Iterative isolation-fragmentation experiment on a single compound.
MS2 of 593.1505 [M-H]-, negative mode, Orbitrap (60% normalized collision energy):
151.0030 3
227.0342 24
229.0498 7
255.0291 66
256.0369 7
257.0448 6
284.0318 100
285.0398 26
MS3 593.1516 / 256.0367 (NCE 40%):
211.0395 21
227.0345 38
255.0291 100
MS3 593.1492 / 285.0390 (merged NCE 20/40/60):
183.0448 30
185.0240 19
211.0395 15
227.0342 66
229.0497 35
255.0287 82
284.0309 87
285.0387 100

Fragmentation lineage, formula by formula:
C27H29O15-, minus C13H21O10 gives C14H8O5-
C27H29O15-, minus C12H20O9 gives C15H9O6-
1. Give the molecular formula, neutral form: C27H30O15
2. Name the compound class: Flavonoids / Flavonoid glycosides
3. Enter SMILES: CC1OC(OCC2OC(Oc3c(-c4ccc(O)cc4)oc4cc(O)cc(O)c4c3=O)C(O)C(O)C2O)C(O)C(O)C1O
4. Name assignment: Kaempferol 3-robinobioside
5. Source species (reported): Ginkgo biloba, Camellia sinensis, among others
